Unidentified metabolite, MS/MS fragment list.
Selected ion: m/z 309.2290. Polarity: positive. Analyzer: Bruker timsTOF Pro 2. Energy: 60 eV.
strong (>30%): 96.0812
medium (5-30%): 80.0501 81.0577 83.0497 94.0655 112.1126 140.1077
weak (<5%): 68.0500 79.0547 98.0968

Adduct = [M+H]+
Formula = C16H28N4O2
Smiles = CC(NC(=O)CC1CCN(C)CC1)c1nc(C(C)(C)C)no1
